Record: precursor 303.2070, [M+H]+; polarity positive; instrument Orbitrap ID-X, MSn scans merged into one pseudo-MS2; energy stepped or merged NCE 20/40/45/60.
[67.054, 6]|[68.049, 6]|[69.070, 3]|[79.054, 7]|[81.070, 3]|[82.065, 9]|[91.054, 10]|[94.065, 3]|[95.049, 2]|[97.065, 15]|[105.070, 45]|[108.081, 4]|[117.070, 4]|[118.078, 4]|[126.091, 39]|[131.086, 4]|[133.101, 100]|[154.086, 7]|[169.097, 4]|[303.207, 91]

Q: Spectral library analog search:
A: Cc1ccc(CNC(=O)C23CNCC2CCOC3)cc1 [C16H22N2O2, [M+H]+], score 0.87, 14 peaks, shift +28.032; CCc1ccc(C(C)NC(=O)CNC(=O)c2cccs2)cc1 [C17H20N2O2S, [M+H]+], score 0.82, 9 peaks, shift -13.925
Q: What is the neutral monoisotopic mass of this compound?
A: 302.1994
Q: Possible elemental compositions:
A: C18H26N2O2 (+1.0 ppm), C15H27FN2O3 (-2.8 ppm), C13H27ClN6 (+3.8 ppm); 6 CHNOPSFCl formulas within 5 ppm
Q: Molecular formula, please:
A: C18H26N2O2
Q: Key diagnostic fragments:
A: 91.054 = benzyl/tropylium
Q: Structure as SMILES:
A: CC(C)c1ccc(CNC(=O)C23CCOCC2CNC3)cc1
